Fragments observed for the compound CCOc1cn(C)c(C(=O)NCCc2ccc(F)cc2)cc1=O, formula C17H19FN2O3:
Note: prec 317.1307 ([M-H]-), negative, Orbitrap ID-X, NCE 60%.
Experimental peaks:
over 30%: 96.0448, 44.9976, 122.0241, 94.0291, 123.0318, 109.0162 | 5 to 30%: 124.0398, 106.0290
